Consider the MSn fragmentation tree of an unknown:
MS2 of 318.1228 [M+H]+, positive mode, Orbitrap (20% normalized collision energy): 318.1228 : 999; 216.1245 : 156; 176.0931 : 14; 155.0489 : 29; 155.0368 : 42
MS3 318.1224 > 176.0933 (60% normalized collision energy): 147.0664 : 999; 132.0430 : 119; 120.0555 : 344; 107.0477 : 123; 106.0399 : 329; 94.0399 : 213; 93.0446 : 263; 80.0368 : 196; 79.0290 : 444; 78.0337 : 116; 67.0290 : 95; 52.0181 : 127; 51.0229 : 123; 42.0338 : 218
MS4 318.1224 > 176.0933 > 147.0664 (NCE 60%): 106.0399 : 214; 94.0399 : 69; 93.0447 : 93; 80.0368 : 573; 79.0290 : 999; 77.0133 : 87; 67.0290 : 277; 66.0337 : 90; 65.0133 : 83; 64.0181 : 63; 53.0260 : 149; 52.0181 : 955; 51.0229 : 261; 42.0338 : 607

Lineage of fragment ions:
C14H17ClN7+ -(C6H7ClN2)-> C8H10N5+ -(CH3N)-> C7H7N4+
{"formula": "C14H16ClN7", "smiles": "Cc1nc(N2CC(Cn3cc(Cl)cn3)C2)c2cnn(C)c2n1"}
